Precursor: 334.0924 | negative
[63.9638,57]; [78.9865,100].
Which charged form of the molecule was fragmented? [M-H]-. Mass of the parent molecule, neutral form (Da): 335.0991. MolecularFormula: C17H18FNO3S. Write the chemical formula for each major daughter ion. 78.9865 CH3O2S-, 63.9638 O2S-. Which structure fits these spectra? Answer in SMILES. Cc1cccc(C(=O)Nc2ccc(CS(C)(=O)=O)c(F)c2)c1C. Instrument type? Bruker timsTOF Pro 2. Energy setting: 60 eV. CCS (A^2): 183.8.
